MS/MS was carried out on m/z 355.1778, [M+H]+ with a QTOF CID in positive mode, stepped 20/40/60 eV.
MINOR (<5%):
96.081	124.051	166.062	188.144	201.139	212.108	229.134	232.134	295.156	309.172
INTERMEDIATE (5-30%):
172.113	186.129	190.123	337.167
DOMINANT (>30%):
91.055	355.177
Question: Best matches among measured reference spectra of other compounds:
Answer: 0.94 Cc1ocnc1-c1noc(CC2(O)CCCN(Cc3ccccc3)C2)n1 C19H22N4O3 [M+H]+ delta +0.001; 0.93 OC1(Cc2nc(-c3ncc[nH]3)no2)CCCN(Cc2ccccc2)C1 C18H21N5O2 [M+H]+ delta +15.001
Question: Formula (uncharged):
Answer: C19H22N4O3
Question: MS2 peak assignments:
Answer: 337.167 C19H21N4O2+; 190.123 C12H16NO+; 186.129 C13H16N+; 172.113 C12H14N+; 91.055 C7H7+
Question: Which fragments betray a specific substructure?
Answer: 91.055 = benzyl/tropylium
Question: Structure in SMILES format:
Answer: Cc1nc(-c2noc(CC3(O)CCCN(Cc4ccccc4)C3)n2)co1
